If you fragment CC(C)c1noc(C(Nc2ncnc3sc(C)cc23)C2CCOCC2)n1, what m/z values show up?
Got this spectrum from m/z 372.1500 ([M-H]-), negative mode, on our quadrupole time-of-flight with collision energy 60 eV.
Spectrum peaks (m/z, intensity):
164.028:100 162.014:17 122.006:15 164.034:13 105.045:12 216.035:12 230.073:12 138.066:11 136.010:9 149.018:9 174.012:9 213.056:6 230.083:5 244.027:5 135.000:4 130.040:4
Collision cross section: 198.3
